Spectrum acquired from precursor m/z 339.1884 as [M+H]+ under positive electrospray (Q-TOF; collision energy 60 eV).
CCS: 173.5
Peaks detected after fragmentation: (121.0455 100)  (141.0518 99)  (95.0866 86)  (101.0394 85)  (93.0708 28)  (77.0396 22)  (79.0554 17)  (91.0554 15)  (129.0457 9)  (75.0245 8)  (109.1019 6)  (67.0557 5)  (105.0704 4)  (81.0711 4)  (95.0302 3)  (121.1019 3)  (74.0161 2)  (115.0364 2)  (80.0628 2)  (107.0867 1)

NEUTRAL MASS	338.1806
CANDIDATE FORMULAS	C13H22N8O3 (-1.1 ppm), C18H24F2N2O2 (+1.6 ppm), C13H24F6N2O (+5.4 ppm), C20H31ClS (-7.0 ppm), C14H20F2N8 (+9.5 ppm); 35 CHNOPSFCl formulas within 10 ppm
FORMULA	C18H24F2N2O2
FRAGMENTS	141.0518 C8H7F2+; 109.1019 C8H13+; 95.0866 C7H11+
GROUPS	urea, benzene ring, aryl fluoride
SMILES	c1cc(F)cc(CCNC(=O)NC2CCCC23CCOCC3)c1F
